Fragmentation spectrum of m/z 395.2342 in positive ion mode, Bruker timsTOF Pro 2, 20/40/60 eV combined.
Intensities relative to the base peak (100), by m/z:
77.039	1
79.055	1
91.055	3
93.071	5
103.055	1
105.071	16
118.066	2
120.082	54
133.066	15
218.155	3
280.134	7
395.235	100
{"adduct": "[M+H]+", "formula": "C24H30N2O3", "smiles": "C1C(C)OC(C)CN1Cc1ccccc1CNC(=O)C1COc2ccccc2C1"}
